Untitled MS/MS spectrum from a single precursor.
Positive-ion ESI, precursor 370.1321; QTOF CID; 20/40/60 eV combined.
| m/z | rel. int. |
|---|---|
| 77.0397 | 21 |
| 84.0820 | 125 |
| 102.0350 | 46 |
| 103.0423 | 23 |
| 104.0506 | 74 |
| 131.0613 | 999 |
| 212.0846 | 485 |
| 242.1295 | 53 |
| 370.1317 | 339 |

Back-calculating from [M+H]+, 370.1321 - 1.0073 yields a neutral mass of 369.1248 Da.
Formula: C20H20ClN3O2, +1.1 ppm, RDBE 12 (one of 93 candidates at 10 ppm).
Fragment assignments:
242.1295 C14H16N3O+, loss of C6H5ClO
212.0846 C11H15ClNO+, loss of C9H6N2O
104.0506 C7H6N+, loss of C13H15ClN2O2
102.0350 C7H4N+, loss of C13H17ClN2O2
84.0820 C5H10N+, loss of C15H11ClN2O2; tetrahydropyridinium (piperidine type)
Interpreted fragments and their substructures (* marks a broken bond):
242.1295 *C1CCN(C(=O)CNc2cccc(C#N)c2)CC1
212.0846 *N1CCC(Oc2ccccc2Cl)CC1
104.0506 *c1cccc(C#N)c1
102.0350 *c1cccc(C#N)c1
Candidate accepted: N#Cc1cccc(NCC(=O)N2CCC(Oc3ccccc3Cl)CC2)c1, C20H20ClN3O2.
